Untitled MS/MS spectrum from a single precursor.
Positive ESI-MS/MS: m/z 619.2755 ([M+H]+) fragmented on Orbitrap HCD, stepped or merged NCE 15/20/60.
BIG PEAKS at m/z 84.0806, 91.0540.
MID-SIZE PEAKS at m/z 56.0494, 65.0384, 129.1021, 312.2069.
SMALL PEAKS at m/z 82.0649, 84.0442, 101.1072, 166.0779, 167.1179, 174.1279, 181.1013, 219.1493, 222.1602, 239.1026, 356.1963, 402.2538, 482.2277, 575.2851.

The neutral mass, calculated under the [M+H]+ assumption, is 619.2755 - 1.0073 = 618.2682 Da.
5 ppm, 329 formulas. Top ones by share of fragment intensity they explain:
C25H42N6O10S -0.1 ppm, 100%
C28H39ClN8O6 +0.2 ppm, 100%
C33H38N4O8 -1.2 ppm, 100%
Candidate C33H38N4O8 preferred (-1.2 ppm, RDBE 17); candidates such as C25H42N6O10S achieve the same coverage only with more heteroatom kinds.
Main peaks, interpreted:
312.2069 C19H26N3O+, loss of C14H13NO7
129.1021 C6H13N2O+, loss of C27H26N2O7
91.0540 C7H7+, loss of C26H32N4O8; benzyl/tropylium
84.0806 C5H10N+, loss of C28H29N3O8
56.0494 C3H6N+, loss of C30H33N3O8
With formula C33H38N4O8, the structure that explains the spectrum is O=C(CCC(NC(=O)OCc1ccccc1)C(=O)O)NCCCCC(NC(=O)OCc1ccccc1)C(=O)Nc1ccccc1.
Mirror-image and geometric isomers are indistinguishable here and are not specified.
